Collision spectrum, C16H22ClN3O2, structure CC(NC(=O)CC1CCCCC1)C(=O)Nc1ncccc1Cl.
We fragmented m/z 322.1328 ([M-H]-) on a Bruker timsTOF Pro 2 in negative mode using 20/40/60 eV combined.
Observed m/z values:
322.134 310 C16H21ClN3O2-
198.044 54 C8H9ClN3O-
194.119 181 C11H16NO2-
127.006 999 C5H4ClN2-
91.031 384 C5H3N2-
CCS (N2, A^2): 183.3
